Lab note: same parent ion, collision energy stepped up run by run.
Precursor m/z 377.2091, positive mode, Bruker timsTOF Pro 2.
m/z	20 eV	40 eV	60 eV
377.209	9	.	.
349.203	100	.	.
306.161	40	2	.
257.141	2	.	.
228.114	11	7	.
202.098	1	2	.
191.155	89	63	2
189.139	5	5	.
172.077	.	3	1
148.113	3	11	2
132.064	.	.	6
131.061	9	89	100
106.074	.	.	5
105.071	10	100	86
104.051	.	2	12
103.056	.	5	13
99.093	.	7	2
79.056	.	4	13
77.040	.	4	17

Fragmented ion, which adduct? [M+H]+. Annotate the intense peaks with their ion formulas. 191.155 C12H19N2+, 148.113 C10H14N+, 105.071 C8H9+, 104.051 C7H6N+, 103.056 C8H7+, 79.056 C6H7+, 77.040 C6H5+. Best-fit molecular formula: C21H24N6O. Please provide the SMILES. c1cccc(CCN2CCN(C(=O)Cc3ccc(-n4cnnn4)cc3)CC2)c1. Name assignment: 1-[4-(2-phenylethyl)piperazin-1-yl]-2-[4-(1H-1,2,3,4-tetrazol-1-yl)phenyl]ethan-1-one.
